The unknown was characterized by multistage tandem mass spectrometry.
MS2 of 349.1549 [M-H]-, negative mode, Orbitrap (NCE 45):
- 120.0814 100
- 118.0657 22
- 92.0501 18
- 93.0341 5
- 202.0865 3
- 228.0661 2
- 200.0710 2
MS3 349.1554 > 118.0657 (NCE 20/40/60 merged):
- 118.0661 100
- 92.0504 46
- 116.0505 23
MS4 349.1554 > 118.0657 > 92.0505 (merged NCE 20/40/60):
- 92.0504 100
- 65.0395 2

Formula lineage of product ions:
C21H21N2O3- -(C13H13NO3)-> C8H8N- -(C2H2)-> C6H6N-
- What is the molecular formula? C21H22N2O3
- Top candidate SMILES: CCc1cccc2c1c(O)c(C(=O)N(CC)c1ccccc1)c(=O)n2C
- Identify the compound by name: Paquinimod
